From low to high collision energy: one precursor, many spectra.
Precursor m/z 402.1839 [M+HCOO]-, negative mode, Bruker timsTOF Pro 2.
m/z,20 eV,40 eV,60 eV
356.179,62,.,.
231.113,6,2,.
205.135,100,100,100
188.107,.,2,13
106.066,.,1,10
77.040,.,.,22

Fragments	356.179 C20H23FN3O2-; 205.135 C12H17N2O-; 188.107 C12H14NO-; 106.066 C7H8N-; 77.040 C6H5-
Formula	C20H24FN3O2
Smiles	N(Cc1ccc(F)cc1)C(=O)NC(CCC)C(=O)NCc1ccccc1
